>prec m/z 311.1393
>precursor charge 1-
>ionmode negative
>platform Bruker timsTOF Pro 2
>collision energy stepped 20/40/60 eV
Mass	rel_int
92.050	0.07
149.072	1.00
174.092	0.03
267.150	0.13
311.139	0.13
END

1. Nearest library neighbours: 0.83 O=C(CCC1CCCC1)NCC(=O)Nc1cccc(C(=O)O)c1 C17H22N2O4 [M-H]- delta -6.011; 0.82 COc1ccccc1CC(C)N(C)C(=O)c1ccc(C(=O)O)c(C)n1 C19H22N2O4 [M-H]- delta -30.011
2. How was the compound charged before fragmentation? [M-H]-
3. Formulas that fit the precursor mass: C12H21N6O2P (+0.7 ppm), C18H20N2O3 (-2.6 ppm), C15H21FN2O4 (-6.3 ppm), C13H26ClFN2OS (+8.8 ppm); 35 CHNOPSFCl formulas within 10 ppm
4. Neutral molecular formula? C18H20N2O3
5. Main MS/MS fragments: 267.150 C17H19N2O-; 149.072 C8H9N2O-; 92.050 C6H6N-
6. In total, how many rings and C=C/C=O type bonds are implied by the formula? 10
7. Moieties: carboxylic acid, amide, benzene ring, pyridine
8. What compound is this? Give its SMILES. Cc1ccc(C)c(CN(C)C(=O)c2ccc(C(=O)O)c(C)n2)c1
